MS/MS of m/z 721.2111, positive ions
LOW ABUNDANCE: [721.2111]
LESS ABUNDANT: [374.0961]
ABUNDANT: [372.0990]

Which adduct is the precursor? [2M+Na]+. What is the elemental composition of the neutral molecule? C16H19N3O4S. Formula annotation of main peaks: 372.0990 C16H19N3NaO4S+. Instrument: Bruker timsTOF Pro 2. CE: 20 eV. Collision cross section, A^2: 260.3.
